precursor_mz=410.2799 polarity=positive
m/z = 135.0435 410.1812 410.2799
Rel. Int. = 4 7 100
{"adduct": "[M+H]+", "candidate_formulas": "C25H35N3O2 (-0.7 ppm), C17H39N5O4S (+0.8 ppm), C19H41Cl2N5 (-3.1 ppm), C23H40NO3P (-4.8 ppm); 16 CHNOPSFCl formulas within 5 ppm", "formula": "C25H35N3O2", "smiles": "CN1CCN(CC#CCOC2CCN(C(=O)C3CCCc4ccccc43)CC2)CC1", "instrument": "Orbitrap ID-X", "collision_energy": "NCE 20"}
